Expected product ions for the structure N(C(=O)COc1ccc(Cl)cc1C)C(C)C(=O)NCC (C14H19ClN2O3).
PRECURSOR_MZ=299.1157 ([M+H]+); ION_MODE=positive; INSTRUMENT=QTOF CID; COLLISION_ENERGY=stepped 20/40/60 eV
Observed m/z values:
89.0388:21% C7H5+
91.0546:10% C7H7+
98.9997:9% C5H4Cl+
125.0158:100% C7H6Cl+
127.0308:8% C7H8Cl+
155.0265:69% C8H8ClO+
169.0419:4%
198.0692:16% C10H13ClNO+
226.0639:83% C11H13ClNO2+
254.0579:5% C12H13ClNO3+
CCS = 173.9
